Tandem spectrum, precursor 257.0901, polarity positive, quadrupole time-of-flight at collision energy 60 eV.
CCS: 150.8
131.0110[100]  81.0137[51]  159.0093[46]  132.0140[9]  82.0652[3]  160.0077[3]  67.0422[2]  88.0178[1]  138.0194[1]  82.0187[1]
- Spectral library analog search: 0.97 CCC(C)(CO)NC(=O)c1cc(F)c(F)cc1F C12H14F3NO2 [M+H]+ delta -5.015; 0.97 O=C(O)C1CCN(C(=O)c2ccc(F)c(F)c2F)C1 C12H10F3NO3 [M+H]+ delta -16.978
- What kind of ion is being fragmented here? [M+H]+
- Elemental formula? C12H11F3N2O
- SMILES: CCC(CC#N)NC(=O)c1cc(F)c(F)cc1F
